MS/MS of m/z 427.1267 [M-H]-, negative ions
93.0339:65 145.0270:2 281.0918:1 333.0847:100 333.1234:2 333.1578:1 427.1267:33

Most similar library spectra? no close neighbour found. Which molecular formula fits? C23H19F3N2O3. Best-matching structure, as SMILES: O=C(NCCOc1ccccc1)c1ccccc1NC(=O)c1ccccc1C(F)(F)F. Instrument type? Orbitrap ID-X. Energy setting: NCE 20%.
